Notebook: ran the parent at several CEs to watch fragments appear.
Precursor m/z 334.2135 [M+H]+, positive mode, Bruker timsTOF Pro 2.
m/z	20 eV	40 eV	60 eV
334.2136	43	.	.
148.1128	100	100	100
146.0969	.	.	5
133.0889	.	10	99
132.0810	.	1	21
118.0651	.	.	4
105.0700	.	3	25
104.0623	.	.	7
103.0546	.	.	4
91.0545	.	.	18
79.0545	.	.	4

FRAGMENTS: 148.1128 C10H14N+; 133.0889 C9H11N+; 132.0810 C9H10N+; 105.0700 C8H9+; 91.0545 C7H7+
FORMULA: C18H27N3O3
SMILES: COC(=O)N1CCCN(C(=O)C(Cc2ccccc2)N(C)C)CC1
